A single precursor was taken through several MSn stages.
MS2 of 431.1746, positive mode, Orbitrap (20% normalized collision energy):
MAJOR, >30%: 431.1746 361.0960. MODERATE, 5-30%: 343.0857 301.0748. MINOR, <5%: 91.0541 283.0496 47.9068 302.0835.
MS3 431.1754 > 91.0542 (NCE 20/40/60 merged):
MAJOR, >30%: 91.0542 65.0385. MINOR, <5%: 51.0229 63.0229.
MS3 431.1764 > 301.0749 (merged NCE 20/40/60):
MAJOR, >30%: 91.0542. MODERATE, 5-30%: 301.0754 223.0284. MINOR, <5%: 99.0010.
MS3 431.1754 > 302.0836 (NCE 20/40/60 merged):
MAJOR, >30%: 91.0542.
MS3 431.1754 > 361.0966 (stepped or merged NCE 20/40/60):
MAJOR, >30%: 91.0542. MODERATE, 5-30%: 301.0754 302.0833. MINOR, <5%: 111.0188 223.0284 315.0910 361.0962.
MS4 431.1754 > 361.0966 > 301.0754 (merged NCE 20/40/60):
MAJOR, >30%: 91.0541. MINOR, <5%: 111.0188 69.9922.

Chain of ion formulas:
C21H27N4O4S+ -(C14H20N4O4S)-> C7H7+
C21H27N4O4S+ -(C7H14O2)-> C14H13N4O2S+
C21H27N4O4S+ -(C5H10)-> C16H17N4O4S+ -(C2H4O2)-> C14H13N4O2S+
- Ionization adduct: [M+H]+
- Which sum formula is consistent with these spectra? C21H26N4O4S
- Which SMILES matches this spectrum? CCCCCOC(=O)CSc1nc2c(c(=O)n(Cc3ccccc3)c(=O)n2C)n1C
